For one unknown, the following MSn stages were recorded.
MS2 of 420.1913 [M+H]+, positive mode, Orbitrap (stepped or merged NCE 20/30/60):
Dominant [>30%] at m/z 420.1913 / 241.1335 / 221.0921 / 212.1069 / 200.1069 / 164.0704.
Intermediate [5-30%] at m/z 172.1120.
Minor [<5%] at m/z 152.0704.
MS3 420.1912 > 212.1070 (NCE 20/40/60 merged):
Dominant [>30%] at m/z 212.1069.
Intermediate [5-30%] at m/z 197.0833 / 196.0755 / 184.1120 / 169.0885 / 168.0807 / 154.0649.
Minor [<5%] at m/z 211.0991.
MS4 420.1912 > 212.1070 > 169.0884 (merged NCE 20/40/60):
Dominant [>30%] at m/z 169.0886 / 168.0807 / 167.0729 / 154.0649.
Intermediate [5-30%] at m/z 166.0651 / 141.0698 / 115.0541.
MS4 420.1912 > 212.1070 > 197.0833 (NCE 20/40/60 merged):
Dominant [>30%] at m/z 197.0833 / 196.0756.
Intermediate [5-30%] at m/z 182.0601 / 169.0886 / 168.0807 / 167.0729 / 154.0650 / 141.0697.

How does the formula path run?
C24H26N3O4+ -(C10H12N2O3)-> C14H14NO+ -(C2H3O)-> C12H11N+
C24H26N3O4+ -(C10H12N2O3)-> C14H14NO+ -(CH3)-> C13H11NO+
1. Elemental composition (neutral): C24H25N3O4
2. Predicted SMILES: Cc1cc(C)cc2c(=O)c3c([nH]c12)CCN(CC(=O)Nc1ccc2c(c1)OCCO2)C3
